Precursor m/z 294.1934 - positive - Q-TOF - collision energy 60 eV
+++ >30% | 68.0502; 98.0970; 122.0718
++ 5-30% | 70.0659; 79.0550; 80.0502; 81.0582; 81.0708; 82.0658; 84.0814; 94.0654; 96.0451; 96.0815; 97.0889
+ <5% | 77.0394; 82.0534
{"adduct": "[M+H]+", "candidate_formulas": "C12H28N3O3P (-2.4 ppm), C13H28ClN3O2 (-3.0 ppm), C14H23N5O2 (+3.2 ppm), C11H27N5O2S (-8.3 ppm); 9 CHNOPSFCl formulas within 10 ppm", "formula": "C14H23N5O2", "fragments": "122.0718 C6H8N3+; 98.0970 C6H12N+; 68.0502 C4H6N+", "diagnostic_ions": "84.0814 = tetrahydropyridinium (piperidine type)", "groups": "methoxy; urea; piperidine", "smiles": "COC1(C)CCCN(C(=O)NCc2nc(C3CC3)n[nH]2)C1"}
